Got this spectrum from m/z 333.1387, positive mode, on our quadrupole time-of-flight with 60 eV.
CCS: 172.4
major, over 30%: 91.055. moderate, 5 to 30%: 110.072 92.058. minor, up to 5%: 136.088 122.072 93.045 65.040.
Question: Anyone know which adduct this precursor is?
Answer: [M+H]+
Question: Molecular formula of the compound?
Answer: C16H20N4O2S
Question: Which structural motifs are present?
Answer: sulfonamide, benzene ring, piperazine, pyrimidine
Question: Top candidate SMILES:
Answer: Cc1ccnc(N2CCN(S(=O)(=O)Cc3ccccc3)CC2)n1
